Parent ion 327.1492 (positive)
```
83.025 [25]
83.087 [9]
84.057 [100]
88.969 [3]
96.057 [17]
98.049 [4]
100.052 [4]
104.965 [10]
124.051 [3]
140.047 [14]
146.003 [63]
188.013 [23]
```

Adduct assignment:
[M+H]+
Monoisotopic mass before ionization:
326.1413
Formulas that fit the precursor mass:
C14H22N4O3S (+2.0 ppm), C19H19FN2O2 (-3.5 ppm), C11H18N8O4 (-9.7 ppm); 43 CHNOPSFCl formulas within 10 ppm
Chemical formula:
C14H22N4O3S
Give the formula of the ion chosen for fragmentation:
C14H23N4O3S+
Assigned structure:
Cc1nnc(S(=O)(=O)CC(=O)NC2CC2)n1C1CCCCC1
Instrument:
Bruker timsTOF Pro 2
Energy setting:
60 eV
CCS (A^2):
175.0
